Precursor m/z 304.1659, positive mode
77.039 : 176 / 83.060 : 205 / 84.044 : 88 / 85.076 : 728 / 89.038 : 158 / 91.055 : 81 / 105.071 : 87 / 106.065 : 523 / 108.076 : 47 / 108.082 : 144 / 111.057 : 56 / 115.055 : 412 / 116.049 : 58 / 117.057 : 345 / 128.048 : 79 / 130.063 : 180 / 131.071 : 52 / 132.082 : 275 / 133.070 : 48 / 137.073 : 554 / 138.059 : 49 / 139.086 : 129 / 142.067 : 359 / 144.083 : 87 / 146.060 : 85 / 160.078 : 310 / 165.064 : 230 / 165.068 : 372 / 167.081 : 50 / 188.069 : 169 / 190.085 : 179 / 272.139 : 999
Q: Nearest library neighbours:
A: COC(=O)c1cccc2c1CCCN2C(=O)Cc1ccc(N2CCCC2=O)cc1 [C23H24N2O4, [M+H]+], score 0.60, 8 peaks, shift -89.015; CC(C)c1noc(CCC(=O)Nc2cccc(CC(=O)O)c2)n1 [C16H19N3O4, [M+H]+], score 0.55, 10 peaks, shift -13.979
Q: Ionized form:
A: [M+H]+
Q: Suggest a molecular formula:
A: C16H21N3O3
Q: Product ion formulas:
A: 272.139 C15H18N3O2+; 137.073 C7H9N2O+; 85.076 C4H9N2+
Q: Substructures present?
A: amide; methoxy; benzene ring
Q: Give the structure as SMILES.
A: c1cc(COC)cc(NC(=O)CCc2nc(CCC)no2)c1
Q: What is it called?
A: N-[3-(methoxymethyl)phenyl]-3-(3-propyl-1,2,4-oxadiazol-5-yl)propanamide
Q: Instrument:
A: Bruker timsTOF Pro 2
Q: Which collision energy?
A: 20/40/60 eV combined
Q: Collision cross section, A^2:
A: 178.4
